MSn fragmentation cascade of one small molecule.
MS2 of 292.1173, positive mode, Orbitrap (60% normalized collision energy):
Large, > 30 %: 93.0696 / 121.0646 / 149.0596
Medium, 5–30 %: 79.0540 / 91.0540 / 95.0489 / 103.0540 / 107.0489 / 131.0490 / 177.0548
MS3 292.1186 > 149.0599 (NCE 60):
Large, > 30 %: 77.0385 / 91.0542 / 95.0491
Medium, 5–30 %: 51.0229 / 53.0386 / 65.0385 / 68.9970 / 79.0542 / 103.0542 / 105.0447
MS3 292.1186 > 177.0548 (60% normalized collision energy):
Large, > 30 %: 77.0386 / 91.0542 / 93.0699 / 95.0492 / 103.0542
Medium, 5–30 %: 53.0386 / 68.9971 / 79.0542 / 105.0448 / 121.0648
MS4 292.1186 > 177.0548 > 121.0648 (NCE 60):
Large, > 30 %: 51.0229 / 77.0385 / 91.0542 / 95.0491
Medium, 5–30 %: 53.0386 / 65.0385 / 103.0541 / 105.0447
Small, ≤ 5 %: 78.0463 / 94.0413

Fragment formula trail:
C15H18NO5+ -(C6H9NO3)-> C9H9O2+
C15H18NO5+ -(C5H9NO2)-> C10H9O3+ -(C2O2)-> C8H9O+
{"adduct": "[M+H]+", "formula": "C15H17NO5", "name": "2-(2,3-dihydro-1-benzofuran-5-yl)-2-{[(2S)-oxolan-2-yl]formamido}acetic acid", "smiles": "C1Cc2cc(C(NC(=O)C3CCCO3)C(=O)O)ccc2O1"}
